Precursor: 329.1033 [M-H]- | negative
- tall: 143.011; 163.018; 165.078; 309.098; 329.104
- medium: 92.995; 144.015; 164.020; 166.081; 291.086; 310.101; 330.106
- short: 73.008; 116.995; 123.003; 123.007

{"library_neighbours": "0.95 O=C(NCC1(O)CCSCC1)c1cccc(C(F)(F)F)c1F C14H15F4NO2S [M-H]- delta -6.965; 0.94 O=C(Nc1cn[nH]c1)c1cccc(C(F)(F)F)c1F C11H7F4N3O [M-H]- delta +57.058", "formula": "C14H14F4N4O", "smiles": "Cc1nc(CCCNC(=O)c2cccc(C(F)(F)F)c2F)n[nH]1", "instrument": "Bruker timsTOF Pro 2", "collision_energy": "stepped 20/40/60 eV", "ccs": "170.1"}
